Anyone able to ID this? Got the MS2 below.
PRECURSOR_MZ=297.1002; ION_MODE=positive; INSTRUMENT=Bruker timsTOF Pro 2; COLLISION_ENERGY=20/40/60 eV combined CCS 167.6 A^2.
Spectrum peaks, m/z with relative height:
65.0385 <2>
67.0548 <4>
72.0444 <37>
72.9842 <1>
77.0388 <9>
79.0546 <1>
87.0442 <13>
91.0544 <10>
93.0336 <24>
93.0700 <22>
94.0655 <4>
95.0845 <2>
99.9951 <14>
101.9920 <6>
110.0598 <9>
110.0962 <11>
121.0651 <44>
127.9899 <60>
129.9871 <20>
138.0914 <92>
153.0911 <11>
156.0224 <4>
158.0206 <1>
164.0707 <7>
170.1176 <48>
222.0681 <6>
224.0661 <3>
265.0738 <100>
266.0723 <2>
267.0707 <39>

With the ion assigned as [M+H]+, the free molecule has mass 297.1002 - 1.0073 = 296.0929.
Of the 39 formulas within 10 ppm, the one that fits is C14H17ClN2O3 (+0.5 ppm, RDBE 7).
How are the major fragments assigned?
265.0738 C13H14ClN2O2+, loss of methanol (CH4O)
170.1176 C9H16NO2+, loss of C5H2ClNO
138.0914 C8H12NO+, loss of C6H6ClNO2
127.9899 C5H3ClNO+, loss of C9H15NO2
121.0651 C8H9O+, loss of C6H9ClN2O2
99.9951 C4H3ClN+, loss of C10H15NO3
93.0700 C7H9+, loss of C7H9ClN2O3
93.0336 C6H5O+, loss of C8H13ClN2O2
72.0444 C3H6NO+, loss of C11H12ClNO2
The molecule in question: methyl 3-(4-chloro-1H-pyrrole-2-amido)bicyclo[2.2.1]heptane-2-carboxylate (C14H17ClN2O3), SMILES C1C2CCC1C(C(=O)OC)C2NC(=O)c1cc(Cl)c[nH]1.
